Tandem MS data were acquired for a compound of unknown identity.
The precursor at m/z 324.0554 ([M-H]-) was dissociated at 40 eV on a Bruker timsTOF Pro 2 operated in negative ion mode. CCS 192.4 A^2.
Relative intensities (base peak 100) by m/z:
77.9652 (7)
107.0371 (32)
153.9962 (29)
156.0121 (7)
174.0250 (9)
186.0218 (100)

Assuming [M-H]-, what neutral mass results? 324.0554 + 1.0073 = 325.0627 Da.
81 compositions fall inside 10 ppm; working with C14H15NO6S (+2.1 ppm; RDBE 8).
So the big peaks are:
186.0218 C7H8NO3S-, loss of C7H6O3
174.0250 C6H8NO3S-, loss of C8H6O3
156.0121 C6H6NO2S-, loss of C8H8O4
153.9962 C6H4NO2S-, loss of C8H10O4
77.9652 NO2S-, loss of C14H14O4
In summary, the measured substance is COc1ccc(C(=O)O)cc1S(=O)(=O)NCc1ccoc1C, of composition C14H15NO6S.
